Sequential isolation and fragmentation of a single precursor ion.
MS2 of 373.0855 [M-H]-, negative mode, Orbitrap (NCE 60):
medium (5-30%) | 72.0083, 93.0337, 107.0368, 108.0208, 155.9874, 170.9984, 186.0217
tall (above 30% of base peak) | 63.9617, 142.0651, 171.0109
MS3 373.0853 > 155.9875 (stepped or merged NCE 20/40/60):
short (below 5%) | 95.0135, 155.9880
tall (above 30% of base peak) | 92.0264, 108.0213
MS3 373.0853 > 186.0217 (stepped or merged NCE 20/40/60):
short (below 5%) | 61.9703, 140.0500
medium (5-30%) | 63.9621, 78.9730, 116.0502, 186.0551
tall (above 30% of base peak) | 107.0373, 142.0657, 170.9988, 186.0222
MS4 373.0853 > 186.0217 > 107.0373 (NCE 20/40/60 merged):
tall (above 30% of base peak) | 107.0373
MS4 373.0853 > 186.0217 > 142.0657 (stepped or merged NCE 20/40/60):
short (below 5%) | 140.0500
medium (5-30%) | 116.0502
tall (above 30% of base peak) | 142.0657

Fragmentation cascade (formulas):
C18H17N2O5S- -(C12H13N2O2)-> C6H4O3S-
C18H17N2O5S- -(C11H9NO2)-> C7H8NO3S-
Molecular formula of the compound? C18H18N2O5S. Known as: N-[(4-methoxyphenyl)sulfonyl]tryptophan. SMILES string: COc1ccc(S(=O)(=O)NC(Cc2c[nH]c3ccccc23)C(=O)O)cc1.
